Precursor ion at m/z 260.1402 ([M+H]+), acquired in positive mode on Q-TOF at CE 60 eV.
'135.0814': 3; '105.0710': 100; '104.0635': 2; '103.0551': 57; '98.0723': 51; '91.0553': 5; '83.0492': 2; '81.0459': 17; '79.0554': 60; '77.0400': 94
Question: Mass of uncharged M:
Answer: 259.1321
Question: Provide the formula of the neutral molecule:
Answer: C14H17N3O2
Question: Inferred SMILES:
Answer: COc1ccc(C)cc1CC(=O)Nc1cc(C)n[nH]1
Question: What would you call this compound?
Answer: 2-(2-methoxy-5-methylphenyl)-N-(3-methyl-1H-pyrazol-5-yl)acetamide
